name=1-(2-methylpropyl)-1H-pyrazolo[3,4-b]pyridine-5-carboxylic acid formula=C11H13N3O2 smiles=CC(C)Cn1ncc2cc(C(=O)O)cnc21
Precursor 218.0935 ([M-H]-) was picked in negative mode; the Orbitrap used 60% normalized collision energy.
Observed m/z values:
<moz>174.1028 121.0765 117.0327 116.0247 104.0373 97.0766 89.0266 88.0188 76.0187 65.0139 64.0061 50.0031</moz>
<int>34 100 24 12 14 38 26 29 78 17 96 91</int>
